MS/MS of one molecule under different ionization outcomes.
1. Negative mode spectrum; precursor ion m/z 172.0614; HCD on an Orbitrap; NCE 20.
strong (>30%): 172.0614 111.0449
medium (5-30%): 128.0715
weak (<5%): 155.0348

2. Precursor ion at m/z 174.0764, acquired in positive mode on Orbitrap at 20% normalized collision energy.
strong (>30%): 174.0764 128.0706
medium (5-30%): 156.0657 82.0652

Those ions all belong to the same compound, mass 173.0687 from 172.0614 as [M-H]-; 173.0691 from 174.0764 as [M+H]+.
Molecular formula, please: C7H11NO4
Assign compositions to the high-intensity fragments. from the [M+H]+ precursor, 156.0657 C7H10NO3+; 128.0706 C6H10NO2+; 82.0652 C5H8N+
Identified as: trans-ACPD
Which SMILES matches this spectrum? NC1(C(=O)O)CCC(C(=O)O)C1
